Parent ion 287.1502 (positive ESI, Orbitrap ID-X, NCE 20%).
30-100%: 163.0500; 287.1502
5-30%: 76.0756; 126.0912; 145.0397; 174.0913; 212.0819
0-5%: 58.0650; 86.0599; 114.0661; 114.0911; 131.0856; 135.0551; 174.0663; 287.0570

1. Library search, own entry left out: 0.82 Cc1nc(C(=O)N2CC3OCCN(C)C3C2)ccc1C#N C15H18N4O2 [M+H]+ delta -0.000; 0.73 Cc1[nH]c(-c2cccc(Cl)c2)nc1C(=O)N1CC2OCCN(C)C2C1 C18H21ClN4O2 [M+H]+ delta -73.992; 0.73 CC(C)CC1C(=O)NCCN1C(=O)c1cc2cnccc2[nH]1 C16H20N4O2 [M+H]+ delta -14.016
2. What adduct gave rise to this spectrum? [M+H]+
3. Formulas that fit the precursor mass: C15H18N4O2 (-0.2 ppm), C11H23FO7 (+0.5 ppm), C8H18N10S (-2.6 ppm), C10H19ClN8 (+2.8 ppm); 12 CHNOPSFCl formulas within 5 ppm
4. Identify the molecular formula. C15H18N4O2
5. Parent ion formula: C15H19N4O2+
6. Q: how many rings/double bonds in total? 9
7. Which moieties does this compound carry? amide; tertiary amine; pyridine; morpholine; pyrrolidine
8. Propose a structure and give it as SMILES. CN1CCOC2CN(C(=O)c3ccc4cc[nH]c4n3)CC21
